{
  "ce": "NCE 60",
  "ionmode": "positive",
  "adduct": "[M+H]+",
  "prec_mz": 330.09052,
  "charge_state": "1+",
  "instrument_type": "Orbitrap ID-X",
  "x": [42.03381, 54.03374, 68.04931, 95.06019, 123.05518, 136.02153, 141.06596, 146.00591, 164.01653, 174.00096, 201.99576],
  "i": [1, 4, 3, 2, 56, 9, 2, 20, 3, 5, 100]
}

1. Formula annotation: C16H15N3O3S
2. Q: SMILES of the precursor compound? COC(=O)c1sc2ccccc2c1NC(=O)c1c(C)cnn1C
